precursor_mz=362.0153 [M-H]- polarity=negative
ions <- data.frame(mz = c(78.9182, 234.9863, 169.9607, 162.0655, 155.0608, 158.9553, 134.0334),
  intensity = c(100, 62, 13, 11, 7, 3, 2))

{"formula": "C15H14BrN3O3", "smiles": "Cc1c(C(=O)NC2(C(=O)O)CC2)cnn1-c1cccc(Br)c1", "instrument": "Bruker timsTOF Pro 2", "collision_energy": "40 eV", "ccs": "193.9"}
